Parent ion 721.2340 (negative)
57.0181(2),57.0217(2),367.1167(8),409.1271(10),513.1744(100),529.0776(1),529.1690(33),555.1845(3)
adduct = [M+HCOO]-
formula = C33H40O15
fragments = 529.1690 C27H29O11-, 513.1744 C27H29O10-
rdbe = 14
smiles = COc1ccc(-c2oc3c(CC=C(C)C)c(OC4OC(CO)C(O)C(O)C4O)cc(O)c3c(=O)c2OC2OC(C)C(O)C(O)C2O)cc1
name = Icariin
reported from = Epimedium sempervirens, Epimedium grandiflorum and 13 more
instrument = Orbitrap ID-X
collision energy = 15% (normalized)
